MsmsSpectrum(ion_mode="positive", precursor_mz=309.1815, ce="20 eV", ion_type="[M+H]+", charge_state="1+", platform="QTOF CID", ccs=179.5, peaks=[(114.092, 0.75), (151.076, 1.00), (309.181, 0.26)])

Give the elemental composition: C16H24N2O4. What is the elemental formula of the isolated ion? C16H25N2O4+. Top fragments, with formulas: 151.076 C9H11O2+, 114.092 C6H12NO+. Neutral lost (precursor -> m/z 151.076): C7H14N2O2. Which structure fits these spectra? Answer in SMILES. COc1ccc(CNC(=O)C(C)N2CCOCC2)cc1OC.
